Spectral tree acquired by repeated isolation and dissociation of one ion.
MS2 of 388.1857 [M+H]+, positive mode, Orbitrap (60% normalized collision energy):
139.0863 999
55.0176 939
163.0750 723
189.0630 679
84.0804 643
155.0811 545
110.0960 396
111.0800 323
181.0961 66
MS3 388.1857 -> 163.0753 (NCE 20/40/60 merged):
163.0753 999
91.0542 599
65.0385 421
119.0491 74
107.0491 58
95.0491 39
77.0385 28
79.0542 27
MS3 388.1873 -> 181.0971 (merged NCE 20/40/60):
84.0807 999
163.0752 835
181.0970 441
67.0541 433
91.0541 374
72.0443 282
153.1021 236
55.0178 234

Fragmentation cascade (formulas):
C20H26N3O5+ -(C10H15N3O3)-> C10H11O2+
C20H26N3O5+ -(C11H13NO3)-> C9H13N2O2+
- Top-ranked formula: C20H25N3O5
- Give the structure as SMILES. O=C(CCN1C(=O)NC2(CCCC2)C1=O)NCCc1ccc2c(c1)OCCO2
